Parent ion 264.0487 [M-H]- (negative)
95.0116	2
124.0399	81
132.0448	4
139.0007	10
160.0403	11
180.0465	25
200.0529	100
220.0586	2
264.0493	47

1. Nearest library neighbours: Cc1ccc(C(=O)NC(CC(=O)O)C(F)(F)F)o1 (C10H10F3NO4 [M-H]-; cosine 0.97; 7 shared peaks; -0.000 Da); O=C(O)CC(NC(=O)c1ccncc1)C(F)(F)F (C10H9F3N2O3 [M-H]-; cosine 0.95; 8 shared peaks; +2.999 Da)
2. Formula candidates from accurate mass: C10H10F3NO4 (-0.8 ppm), C5H11ClF3N5O2 (+2.4 ppm), C9H16NO4PS (+8.3 ppm); 28 CHNOPSFCl formulas within 10 ppm
3. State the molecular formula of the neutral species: C10H10F3NO4
4. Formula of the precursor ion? C10H9F3NO4-
5. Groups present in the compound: carboxylic acid, amide, furan, trifluoromethyl
6. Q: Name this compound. 4,4,4-trifluoro-3-[(3-methylfuran-2-yl)formamido]butanoic acid
7. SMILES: Cc1ccoc1C(=O)NC(CC(=O)O)C(F)(F)F
8. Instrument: Bruker timsTOF Pro 2
9. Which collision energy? 20 eV
10. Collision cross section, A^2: 152.6
